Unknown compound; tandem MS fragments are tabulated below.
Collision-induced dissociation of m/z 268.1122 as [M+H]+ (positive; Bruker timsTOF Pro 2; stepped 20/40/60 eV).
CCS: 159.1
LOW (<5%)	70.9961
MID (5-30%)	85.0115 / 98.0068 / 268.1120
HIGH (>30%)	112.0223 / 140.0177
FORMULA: C12H17N3O2S
SMILES: CC(=O)N1CCN(C(=O)CCc2cscn2)CC1
NAME: 1-(4-acetylpiperazin-1-yl)-3-(1,3-thiazol-4-yl)propan-1-one
